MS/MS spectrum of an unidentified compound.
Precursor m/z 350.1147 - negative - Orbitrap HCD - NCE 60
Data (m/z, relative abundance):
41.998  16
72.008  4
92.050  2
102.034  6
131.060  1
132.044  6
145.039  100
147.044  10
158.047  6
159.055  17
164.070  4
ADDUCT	[M-H]-
FORMULA	C19H17N3O4
SMILES	O=C(Cn1cnc2ccccc2c1=O)NC(Cc1ccccc1)C(=O)O
